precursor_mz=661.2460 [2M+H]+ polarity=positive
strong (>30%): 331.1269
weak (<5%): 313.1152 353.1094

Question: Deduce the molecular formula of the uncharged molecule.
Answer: C15H17F3N2O3
Question: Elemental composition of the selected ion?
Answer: C30H35F6N4O6+
Question: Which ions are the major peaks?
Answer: 331.1269 C15H18F3N2O3+
Question: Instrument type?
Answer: Bruker timsTOF Pro 2
Question: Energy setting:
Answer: 20 eV
Question: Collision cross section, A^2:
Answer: 236.3
